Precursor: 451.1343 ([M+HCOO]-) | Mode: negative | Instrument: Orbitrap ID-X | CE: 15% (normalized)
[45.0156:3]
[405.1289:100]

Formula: C20H23FN2O4S
Precursor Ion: C21H24FN2O6S-
Fragments: 405.1289 C20H22FN2O4S-
Neutral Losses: CH2O2 (formic acid from the adduct) to 405.1289
Groups: amide, sulfonamide, benzene ring, piperidine, aryl fluoride
Smiles: c1cc(OCC)cc(S(=O)(=O)N2CCC(C(=O)Nc3ccc(F)cc3)CC2)c1
